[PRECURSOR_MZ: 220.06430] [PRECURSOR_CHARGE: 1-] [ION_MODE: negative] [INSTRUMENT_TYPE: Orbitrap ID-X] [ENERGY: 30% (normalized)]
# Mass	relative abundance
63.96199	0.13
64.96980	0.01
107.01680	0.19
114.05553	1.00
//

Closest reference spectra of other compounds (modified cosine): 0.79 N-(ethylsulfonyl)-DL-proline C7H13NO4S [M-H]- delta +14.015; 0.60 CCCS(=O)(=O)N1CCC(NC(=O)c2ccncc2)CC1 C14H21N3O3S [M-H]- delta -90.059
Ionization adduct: [M-H]-
What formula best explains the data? C8H15NO4S
Which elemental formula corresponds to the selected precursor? C8H14NO4S-
Sum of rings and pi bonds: 2
Report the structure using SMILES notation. CCCS(=O)(=O)N1CCCC1C(=O)O
Exam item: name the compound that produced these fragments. 1-(propane-1-sulfonyl)pyrrolidine-2-carboxylic acid
